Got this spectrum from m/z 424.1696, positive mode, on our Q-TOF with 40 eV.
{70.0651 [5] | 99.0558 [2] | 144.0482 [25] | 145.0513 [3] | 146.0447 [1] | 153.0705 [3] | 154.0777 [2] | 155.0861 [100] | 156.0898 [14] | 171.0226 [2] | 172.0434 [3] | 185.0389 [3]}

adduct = [M+H]+
neutral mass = 423.1617
formula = C23H25N3O3S
rdbe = 13
smiles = c12ccccc1cccc2C(C)N(C(=O)CSCC(=O)Nc1cc(C)on1)C1CC1
name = N-cyclopropyl-2-({[(5-methyl-1,2-oxazol-3-yl)carbamoyl]methyl}sulfanyl)-N-[1-(naphthalen-1-yl)ethyl]acetamide
